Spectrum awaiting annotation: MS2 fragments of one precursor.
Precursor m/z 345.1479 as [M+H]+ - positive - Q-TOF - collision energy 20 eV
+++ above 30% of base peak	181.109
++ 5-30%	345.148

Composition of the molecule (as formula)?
C16H17FN6O2
Deduced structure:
OC1(Cn2ccnn2)CCN(Cc2nc(-c3ccc(F)cc3)no2)C1
